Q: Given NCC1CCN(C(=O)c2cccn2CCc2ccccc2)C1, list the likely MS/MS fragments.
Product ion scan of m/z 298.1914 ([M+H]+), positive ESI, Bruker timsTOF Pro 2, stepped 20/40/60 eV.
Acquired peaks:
- above 30% of base peak: 105.071 198.092
- 5-30%: 103.055 127.088 131.050 168.082 170.097 180.082 298.192
- below 5%: 77.039 79.055 80.051 153.071 172.113
